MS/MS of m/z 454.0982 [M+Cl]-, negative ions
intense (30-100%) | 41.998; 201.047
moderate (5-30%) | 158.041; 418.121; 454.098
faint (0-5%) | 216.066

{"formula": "C20H19F2N3O5", "fragments": "418.121 C20H18F2N3O5-; 41.998 CNO-", "diagnostic_ions": "41.998 = cyanate", "smiles": "O=C(Nc1ccc(OC(F)F)cc1)NC1CC(=O)N(c2ccc3c(c2)OCCO3)C1", "instrument": "Orbitrap ID-X", "collision_energy": "NCE 20"}
